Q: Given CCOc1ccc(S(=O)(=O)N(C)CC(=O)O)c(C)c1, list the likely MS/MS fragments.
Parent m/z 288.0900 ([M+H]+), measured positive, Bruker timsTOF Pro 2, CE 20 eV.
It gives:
107.050	33
123.045	4
135.081	53
151.076	25
153.092	2
163.087	2
199.043	100
CCS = 161.6
